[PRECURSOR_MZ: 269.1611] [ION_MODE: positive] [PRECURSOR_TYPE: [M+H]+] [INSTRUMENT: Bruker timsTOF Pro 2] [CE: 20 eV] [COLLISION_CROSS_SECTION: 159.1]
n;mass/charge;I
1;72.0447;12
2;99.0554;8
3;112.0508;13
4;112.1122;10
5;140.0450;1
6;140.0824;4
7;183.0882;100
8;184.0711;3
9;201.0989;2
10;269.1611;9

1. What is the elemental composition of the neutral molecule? C12H20N4O3
2. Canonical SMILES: CCC1(C)COCCN1C(=O)Cn1ncn(C)c1=O
